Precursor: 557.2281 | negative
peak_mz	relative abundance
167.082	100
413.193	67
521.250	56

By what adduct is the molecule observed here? [M+Cl]-
Neutral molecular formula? C27H34N6O5
Annotated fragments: 521.250 C27H33N6O5-; 413.193 C20H25N6O4-
Deduced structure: COc1cc2nc(N3CCN(C(=O)OCc4ccccc4)C(C(=O)NC(C)(C)C)C3)nc(N)c2cc1OC
Instrument: Orbitrap ID-X
Collision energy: NCE 15/20/60 merged
